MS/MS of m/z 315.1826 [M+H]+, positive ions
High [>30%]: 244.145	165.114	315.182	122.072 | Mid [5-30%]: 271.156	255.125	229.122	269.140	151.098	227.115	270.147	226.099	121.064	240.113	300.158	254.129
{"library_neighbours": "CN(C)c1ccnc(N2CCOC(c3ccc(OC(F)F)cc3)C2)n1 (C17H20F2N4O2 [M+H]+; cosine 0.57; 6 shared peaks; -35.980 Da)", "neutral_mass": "314.1743", "candidate_formulas": "C11H28Cl2N6 (+0.2 ppm), C17H22N4O2 (+3.3 ppm), C16H26O6 (+7.6 ppm); 27 CHNOPSFCl formulas within 10 ppm", "formula": "C17H22N4O2", "rdbe": "9", "smiles": "O(C)c1cccc(C2CN(c3ccnc(N(C)C)n3)CCO2)c1", "instrument": "Bruker timsTOF Pro 2", "collision_energy": "40 eV", "ccs": "178.8"}
